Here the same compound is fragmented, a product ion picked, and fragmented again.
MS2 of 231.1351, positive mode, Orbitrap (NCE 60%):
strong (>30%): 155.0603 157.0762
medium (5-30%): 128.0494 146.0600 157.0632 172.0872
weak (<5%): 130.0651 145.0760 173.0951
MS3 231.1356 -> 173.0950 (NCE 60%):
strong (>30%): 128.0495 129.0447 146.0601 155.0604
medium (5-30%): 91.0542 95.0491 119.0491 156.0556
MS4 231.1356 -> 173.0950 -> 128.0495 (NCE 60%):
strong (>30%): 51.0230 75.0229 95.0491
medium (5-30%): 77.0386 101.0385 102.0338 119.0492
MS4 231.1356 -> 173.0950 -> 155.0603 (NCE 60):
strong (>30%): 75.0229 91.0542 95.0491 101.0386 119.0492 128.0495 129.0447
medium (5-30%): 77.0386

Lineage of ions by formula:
C11H15N6+ -(CH4N3)-> C10H11N3+ -(CH5N2)-> C9H6N+
C11H15N6+ -(CH4N3)-> C10H11N3+ -(H4N)-> C10H7N2+
By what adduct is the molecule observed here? [M+H]+
Formula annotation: C11H14N6
Record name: Sardomozide
Annotation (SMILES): N=C(N)c1cccc2c1CCC2=NN=C(N)N
